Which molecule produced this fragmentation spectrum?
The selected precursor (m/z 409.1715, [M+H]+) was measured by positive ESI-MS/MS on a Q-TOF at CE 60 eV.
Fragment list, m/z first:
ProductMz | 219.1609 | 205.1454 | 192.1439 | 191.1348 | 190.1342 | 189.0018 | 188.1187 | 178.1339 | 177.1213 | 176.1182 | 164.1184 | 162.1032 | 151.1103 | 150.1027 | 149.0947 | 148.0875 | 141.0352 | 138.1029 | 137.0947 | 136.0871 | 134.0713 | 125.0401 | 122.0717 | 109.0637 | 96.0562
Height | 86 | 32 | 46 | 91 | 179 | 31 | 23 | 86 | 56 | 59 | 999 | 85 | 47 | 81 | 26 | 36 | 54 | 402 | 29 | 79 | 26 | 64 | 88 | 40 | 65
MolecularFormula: C19H25FN4O3S. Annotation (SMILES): C1CCN(S(=O)(=O)c2ccc(OC)c(F)c2)CC1c1nnc2n1CCCCC2.
